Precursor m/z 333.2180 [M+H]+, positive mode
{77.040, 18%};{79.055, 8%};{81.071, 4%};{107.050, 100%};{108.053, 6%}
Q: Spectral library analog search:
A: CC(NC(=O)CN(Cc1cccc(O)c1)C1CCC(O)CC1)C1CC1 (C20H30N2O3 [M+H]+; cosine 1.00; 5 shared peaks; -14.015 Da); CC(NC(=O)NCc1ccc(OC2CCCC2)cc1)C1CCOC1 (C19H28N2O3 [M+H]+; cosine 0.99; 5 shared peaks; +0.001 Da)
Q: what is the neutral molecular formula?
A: C19H28N2O3
Q: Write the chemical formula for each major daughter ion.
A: 107.050 C7H7O+, 81.071 C6H9+, 79.055 C6H7+, 77.040 C6H5+
Q: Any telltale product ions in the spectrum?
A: 77.040 = phenyl
Q: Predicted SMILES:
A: C1(N(C)C(=O)CN(Cc2cccc(O)c2)C2CCC(O)CC2)CC1
Q: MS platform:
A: Bruker timsTOF Pro 2
Q: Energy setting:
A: 60 eV
Q: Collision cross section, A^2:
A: 182.5
